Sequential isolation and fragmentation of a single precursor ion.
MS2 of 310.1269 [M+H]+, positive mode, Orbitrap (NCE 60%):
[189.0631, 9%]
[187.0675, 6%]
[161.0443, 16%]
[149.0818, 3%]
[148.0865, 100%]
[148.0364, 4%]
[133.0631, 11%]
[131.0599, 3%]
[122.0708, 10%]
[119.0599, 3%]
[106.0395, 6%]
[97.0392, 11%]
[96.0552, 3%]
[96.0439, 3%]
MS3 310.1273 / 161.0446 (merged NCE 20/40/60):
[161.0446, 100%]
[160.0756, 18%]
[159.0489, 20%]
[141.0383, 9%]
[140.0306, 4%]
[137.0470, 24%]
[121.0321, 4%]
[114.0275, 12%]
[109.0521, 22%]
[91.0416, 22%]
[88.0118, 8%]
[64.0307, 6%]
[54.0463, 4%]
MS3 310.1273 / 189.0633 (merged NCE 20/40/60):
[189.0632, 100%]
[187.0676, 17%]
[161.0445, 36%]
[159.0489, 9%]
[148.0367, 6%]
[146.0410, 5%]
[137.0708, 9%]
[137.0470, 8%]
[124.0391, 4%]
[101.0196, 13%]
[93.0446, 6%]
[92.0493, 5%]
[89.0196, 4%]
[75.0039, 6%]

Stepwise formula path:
C14H15F3N5+, minus C6H7N3 gives C8H8F3N2+
1. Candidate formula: C14H14F3N5
2. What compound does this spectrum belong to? 2-{4-[2-(trifluoromethyl)pyridin-4-yl]piperazin-1-yl}pyrimidine
3. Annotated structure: FC(F)(F)c1cc(N2CCN(c3ncccn3)CC2)ccn1
